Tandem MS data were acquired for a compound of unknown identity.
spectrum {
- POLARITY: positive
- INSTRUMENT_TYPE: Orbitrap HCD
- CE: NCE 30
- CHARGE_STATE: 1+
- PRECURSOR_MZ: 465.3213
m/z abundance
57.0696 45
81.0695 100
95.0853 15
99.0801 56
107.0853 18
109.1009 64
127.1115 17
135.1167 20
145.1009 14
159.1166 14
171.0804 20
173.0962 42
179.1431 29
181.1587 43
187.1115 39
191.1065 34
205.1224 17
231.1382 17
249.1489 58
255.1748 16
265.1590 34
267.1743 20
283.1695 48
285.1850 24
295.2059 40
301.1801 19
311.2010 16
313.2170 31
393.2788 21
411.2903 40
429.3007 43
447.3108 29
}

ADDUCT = [M+H]+
NEUTRAL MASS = 464.3138
PRECURSOR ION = C27H45O6+
FRAGMENTS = 429.3007 C27H41O4+; 283.1695 C19H23O2+; 249.1489 C15H21O3+; 181.1587 C12H21O+; 109.1009 C8H13+; 99.0801 C6H11O+; 81.0695 C6H9+; 57.0696 C4H9+
NEUTRAL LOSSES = H4O2 (two waters) to 429.3007
DIAGNOSTIC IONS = 57.0696 = butyl cation
FORMULA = C27H44O6
RDBE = 6
SMILES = CC(C)CCC(O)C(C)(O)C1CCC2(O)C3=CC(=O)C4CC(O)C(O)CC4(C)C3CCC12C
NAME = Ponasterone A
